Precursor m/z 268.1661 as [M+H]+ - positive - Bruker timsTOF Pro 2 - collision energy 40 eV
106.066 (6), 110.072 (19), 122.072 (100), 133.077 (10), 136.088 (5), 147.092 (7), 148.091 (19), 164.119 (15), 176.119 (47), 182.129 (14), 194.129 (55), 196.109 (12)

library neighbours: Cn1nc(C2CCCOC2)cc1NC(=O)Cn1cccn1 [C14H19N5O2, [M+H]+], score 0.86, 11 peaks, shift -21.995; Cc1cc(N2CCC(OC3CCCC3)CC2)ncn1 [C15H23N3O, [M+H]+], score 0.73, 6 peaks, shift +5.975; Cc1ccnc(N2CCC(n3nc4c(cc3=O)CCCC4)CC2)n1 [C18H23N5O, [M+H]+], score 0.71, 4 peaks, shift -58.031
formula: C13H21N3O3
smiles: CCOCC(=O)Nc1cc(C2CCCOC2)nn1C
